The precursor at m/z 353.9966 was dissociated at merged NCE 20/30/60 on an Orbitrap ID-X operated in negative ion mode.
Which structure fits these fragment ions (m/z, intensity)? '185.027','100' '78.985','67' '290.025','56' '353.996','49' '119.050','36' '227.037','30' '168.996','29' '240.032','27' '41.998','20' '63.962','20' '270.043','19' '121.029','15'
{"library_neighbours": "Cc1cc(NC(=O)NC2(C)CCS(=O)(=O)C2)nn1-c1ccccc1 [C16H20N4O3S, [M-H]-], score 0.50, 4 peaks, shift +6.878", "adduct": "[M-H]-", "neutral_mass": "355.0048", "formula": "C12H15Cl2NO5S", "fragments": "290.025 C11H13ClNO4S-; 227.037 C10H11O4S-; 185.027 C8H9O3S-; 119.050 C8H7O-; 78.985 CH3O2S-", "name": "thiamphenicol", "smiles": "CS(=O)(=O)c1ccc(C(O)C(CO)NC(=O)C(Cl)Cl)cc1"}
